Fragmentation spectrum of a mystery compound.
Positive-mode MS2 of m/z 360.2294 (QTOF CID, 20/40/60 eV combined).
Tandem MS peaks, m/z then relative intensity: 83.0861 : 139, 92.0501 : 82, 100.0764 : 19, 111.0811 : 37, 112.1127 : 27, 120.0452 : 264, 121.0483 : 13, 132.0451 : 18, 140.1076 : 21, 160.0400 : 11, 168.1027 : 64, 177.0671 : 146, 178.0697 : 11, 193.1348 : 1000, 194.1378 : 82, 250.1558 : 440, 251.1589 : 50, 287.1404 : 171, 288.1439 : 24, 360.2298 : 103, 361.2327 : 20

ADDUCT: [M+H]+
FORMULA: C20H29N3O3
SMILES: CCN(CC)C(=O)c1cccc(NC(=O)CNC(=O)C2CCCCC2)c1
NAME: 3-[2-(cyclohexylformamido)acetamido]-N,N-diethylbenzamide
